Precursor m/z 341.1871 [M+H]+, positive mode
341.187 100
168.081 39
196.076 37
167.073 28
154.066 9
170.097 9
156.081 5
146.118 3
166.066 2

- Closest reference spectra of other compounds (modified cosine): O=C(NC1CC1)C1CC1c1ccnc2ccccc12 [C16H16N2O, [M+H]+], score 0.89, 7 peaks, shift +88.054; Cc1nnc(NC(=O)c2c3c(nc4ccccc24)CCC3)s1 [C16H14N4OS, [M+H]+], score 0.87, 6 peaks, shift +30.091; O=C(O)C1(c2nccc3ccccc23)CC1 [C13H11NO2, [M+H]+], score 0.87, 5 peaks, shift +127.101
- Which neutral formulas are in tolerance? C10H25FN8O2S (-2.1 ppm), C20H24N2O3 (+3.3 ppm), C14H26F2N2O5 (-3.4 ppm), C14H25N6O2P (+6.4 ppm), C17H28N2O3S (-6.6 ppm); 41 CHNOPSFCl formulas within 10 ppm
- Determine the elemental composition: C20H24N2O3
- Give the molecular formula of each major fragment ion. 196.076 C13H10NO+, 170.097 C12H12N+, 168.081 C12H10N+, 167.073 C12H9N+, 154.066 C11H8N+
- Notes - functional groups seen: amide; alcohol; benzene ring; pyridine; piperidine
- Top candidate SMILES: O=C(C1CC1c1ccnc2ccccc12)N1CC(CO)CC(CO)C1
- Instrument: Bruker timsTOF Pro 2
- Collision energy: 20/40/60 eV combined
- CCS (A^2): 187.7
